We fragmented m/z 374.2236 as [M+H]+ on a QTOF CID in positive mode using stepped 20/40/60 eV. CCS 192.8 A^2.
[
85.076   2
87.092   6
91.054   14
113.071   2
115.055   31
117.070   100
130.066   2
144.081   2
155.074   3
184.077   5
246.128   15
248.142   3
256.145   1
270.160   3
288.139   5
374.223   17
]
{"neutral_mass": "373.2154", "formula": "C24H27N3O", "fragments": "270.160 C16H20N3O+; 184.077 C12H10NO+; 155.074 C11H9N+; 117.070 C9H9+; 115.055 C9H7+; 91.054 C7H7+; 87.092 C4H11N2+", "smiles": "c1ccc2c(CCC(=O)N3CCN(CC=Cc4ccccc4)CC3)c[nH]c2c1"}
